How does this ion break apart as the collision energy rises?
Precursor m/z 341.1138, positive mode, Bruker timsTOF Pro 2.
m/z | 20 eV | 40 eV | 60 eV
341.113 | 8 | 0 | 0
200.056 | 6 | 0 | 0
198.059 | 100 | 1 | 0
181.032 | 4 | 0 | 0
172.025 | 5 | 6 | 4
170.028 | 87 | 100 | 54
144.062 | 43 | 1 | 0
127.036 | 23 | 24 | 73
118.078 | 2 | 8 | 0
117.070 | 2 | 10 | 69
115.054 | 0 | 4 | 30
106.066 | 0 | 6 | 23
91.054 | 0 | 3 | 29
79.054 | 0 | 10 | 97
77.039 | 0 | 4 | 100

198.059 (C9H12NO2S+) is most intense at low collision energy but is overtaken by 77.039 (C6H5+) at high collision energy.
Q: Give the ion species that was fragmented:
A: [M+H]+
Q: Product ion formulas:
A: 198.059 C9H12NO2S+, 170.028 C7H8NO2S+, 144.062 C7H8F2N+, 127.036 C7H5F2+, 117.070 C9H9+, 115.054 C9H7+, 106.066 C7H8N+, 91.054 C7H7+
Q: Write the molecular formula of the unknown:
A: C16H18F2N2O2S
Q: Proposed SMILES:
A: CCC(NCc1cc(F)ccc1F)c1cccc(S(N)(=O)=O)c1
Q: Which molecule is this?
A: 3-(1-{[(2,5-difluorophenyl)methyl]amino}propyl)benzene-1-sulfonamide
